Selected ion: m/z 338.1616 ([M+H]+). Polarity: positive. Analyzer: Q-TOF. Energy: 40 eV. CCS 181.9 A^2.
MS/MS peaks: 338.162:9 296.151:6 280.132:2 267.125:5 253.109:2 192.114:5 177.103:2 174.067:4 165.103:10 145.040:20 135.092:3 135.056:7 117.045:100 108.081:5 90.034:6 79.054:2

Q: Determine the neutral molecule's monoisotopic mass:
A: 337.1539
Q: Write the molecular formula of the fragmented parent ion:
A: C18H20N5O2+
Q: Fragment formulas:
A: 296.151 C16H18N5O+, 192.114 C10H14N3O+, 165.103 C9H13N2O+, 145.040 C8H5N2O+, 135.056 C7H7N2O+, 117.045 C7H5N2+, 108.081 C7H10N+, 90.034 C6H4N+
Q: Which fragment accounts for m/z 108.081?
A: C7H10N+
Q: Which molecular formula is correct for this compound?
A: C18H19N5O2
Q: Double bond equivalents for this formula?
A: 12
Q: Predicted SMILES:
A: N1(C(=O)c2cc(C)c(C#N)cn2)CC2CCCC2(c2nnc(C)o2)C1
